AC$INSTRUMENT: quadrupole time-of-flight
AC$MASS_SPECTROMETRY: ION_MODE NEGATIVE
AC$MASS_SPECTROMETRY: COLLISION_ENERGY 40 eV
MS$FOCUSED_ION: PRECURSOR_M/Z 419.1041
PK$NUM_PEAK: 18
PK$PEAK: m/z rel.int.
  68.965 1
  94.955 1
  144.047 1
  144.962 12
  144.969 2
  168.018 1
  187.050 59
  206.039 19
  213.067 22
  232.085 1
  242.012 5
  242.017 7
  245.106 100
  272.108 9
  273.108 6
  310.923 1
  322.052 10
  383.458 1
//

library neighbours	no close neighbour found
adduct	[M-H]-
candidate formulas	C20H22Cl2N4O2 (-1.4 ppm), C15H25Cl2F3N4S (-3.6 ppm), C13H16ClF3N10O (-8.4 ppm), C15H19ClF6N4O (-9.0 ppm), C14H30ClN2O4PS2 (+9.7 ppm); 237 CHNOPSFCl formulas within 10 ppm
formula	C20H22Cl2N4O2
fragments	242.017 C11H10Cl2NO-; 213.067 C12H9N2O2-; 206.039 C11H9ClNO-; 144.962 C6H3Cl2-
rdbe	11
smiles	O=C(NCc1cnc2n1CCCC2)C1CCCN1C(=O)c1cc(Cl)cc(Cl)c1
name	1-(3,5-dichlorobenzoyl)-N-({5H,6H,7H,8H-imidazo[1,2-a]pyridin-3-yl}methyl)pyrrolidine-2-carboxamide
